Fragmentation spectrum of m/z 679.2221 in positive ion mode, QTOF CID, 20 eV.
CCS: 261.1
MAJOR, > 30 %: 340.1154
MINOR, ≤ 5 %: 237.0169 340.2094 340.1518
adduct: [2M+H]+
formula: C15H21N3O2S2
